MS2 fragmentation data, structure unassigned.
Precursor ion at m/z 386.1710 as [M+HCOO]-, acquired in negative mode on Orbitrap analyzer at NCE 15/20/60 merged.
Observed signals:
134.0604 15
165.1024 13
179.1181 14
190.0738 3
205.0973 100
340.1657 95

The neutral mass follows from [M+HCOO]- as 386.1710 - 44.9982 = 341.1728 Da.
There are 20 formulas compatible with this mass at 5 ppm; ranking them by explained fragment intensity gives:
C17H25F2N3S -2.7 ppm, 100%
C19H23N3O3 -3.4 ppm, 100%
C10H25FN7O3P -3.7 ppm, 94%
C13H24N7O2P -0.3 ppm, 60%
C15H19N9O +4.5 ppm, 60%
Parsimony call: C19H23N3O3 (-3.4 ppm, RDBE 10) beats C17H25F2N3S, which covers the fragments equally but needs more heteroatom kinds.
Fragment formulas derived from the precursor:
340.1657 C19H22N3O3-, loss of formic acid from the adduct (CH2O2)
205.0973 C11H13N2O2-, loss of C9H11NO3
179.1181 C10H15N2O-, loss of C10H9NO4
165.1024 C9H13N2O-, loss of C11H11NO4
134.0604 C8H8NO-, loss of C12H16N2O4
Explained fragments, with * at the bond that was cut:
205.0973 *C(=O)Cn1c(C)nc(C(C)(C)C)cc1=O
179.1181 *Cn1c(C)nc(C(C)(C)C)cc1=O
165.1024 *n1c(C)nc(C(C)(C)C)cc1=O
134.0604 *Nc1cccc(C(C)=O)c1
Hence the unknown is CC(=O)c1cccc(NC(=O)Cn2c(C)nc(C(C)(C)C)cc2=O)c1, corresponding to C19H23N3O3.
